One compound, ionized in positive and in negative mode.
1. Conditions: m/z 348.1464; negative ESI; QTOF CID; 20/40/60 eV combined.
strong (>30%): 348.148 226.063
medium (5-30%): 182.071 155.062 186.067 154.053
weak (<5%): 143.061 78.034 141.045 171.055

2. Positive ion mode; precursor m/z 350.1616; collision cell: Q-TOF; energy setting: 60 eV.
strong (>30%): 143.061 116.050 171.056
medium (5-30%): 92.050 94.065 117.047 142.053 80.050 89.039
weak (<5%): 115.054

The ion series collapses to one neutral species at 349.1537 from 348.1464 as [M-H]-, 349.1543 from 350.1616 as [M+H]+.
- Molecular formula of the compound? C19H19N5O2
- Annotate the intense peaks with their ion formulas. from the [M-H]- precursor, 226.063 C12H8N3O2-, 186.067 C10H8N3O-, 182.071 C11H8N3-, 155.062 C10H7N2-, 154.053 C10H6N2-
- Exam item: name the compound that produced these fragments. N-methyl-2-{[3-(1H-pyrazol-1-yl)phenyl]formamido}-N-[(pyridin-3-yl)methyl]acetamide
- Structure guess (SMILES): CN(Cc1cccnc1)C(=O)CNC(=O)c1cccc(-n2cccn2)c1
